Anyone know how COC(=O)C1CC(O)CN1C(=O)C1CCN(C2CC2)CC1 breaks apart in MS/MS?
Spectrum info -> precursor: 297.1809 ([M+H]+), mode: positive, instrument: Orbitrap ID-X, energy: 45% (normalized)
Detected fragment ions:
mz <- c(55.054, 67.054, 68.049, 70.065, 80.049, 82.065, 84.081, 86.060, 95.086, 96.081, 124.112, 134.097, 146.081, 152.107, 240.124, 297.181)
I <- c(3, 3, 3, 3, 3, 9, 3, 3, 2, 5, 29, 8, 5, 100, 8, 3)
label <- c("C4H7+", "C5H7+", "C4H6N+", "C4H8N+", "C5H6N+", "C5H8N+", "C5H10N+", "C4H8NO+", "C7H11+", "C6H10N+", "C8H14N+", "C9H12N+", "C6H12NO3+", "C9H14NO+", "C12H18NO4+", "C15H25N2O4+")
